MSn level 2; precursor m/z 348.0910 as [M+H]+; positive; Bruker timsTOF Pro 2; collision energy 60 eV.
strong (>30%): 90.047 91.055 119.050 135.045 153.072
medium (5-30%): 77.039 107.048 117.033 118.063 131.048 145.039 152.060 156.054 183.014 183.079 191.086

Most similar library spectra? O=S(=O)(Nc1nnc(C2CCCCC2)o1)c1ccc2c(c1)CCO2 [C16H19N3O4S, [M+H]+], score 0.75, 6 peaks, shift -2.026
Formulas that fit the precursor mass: C8H17ClF2N7O2P (-0.2 ppm), C16H15FN3O3P (+0.6 ppm), C17H17NO5S (+2.8 ppm), C13H8F3N9 (-5.0 ppm), C14H21NO5S2 (-6.9 ppm); 83 CHNOPSFCl formulas within 10 ppm
Composition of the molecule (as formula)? C17H17NO5S
Annotate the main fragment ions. 135.045 C8H7O2+, 131.048 C9H7O+, 119.050 C8H7O+, 117.033 C8H5O+, 107.048 C7H7O+, 91.055 C7H7+, 90.047 C7H6+, 77.039 C6H5+
What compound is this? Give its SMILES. O=C(O)c1cccc(CCNS(=O)(=O)c2ccc3c(c2)CCO3)c1
Title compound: 3-[2-(2,3-dihydro-1-benzofuran-5-sulfonamido)ethyl]benzoic acid
